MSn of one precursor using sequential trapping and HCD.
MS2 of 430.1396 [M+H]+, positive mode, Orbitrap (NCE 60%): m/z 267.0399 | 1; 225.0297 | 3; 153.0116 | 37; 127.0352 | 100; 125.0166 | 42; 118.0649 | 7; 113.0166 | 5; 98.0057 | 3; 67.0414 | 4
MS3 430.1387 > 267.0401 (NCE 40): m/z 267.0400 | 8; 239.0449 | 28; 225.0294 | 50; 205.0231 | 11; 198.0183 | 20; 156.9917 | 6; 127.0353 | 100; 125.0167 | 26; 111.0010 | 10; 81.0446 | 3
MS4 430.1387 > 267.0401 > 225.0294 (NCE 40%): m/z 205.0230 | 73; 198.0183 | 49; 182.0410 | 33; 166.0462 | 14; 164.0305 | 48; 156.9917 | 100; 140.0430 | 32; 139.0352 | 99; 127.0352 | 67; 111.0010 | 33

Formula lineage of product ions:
C22H22F2N3O2S+ -(C10H13NO)-> C12H9F2N2OS+ -(C2H2O)-> C10H7F2N2S+
{"formula": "C22H21F2N3O2S", "smiles": "O=C(CSc1ncc(CO)n1Cc1c(F)cccc1F)N1CCCc2ccccc21"}
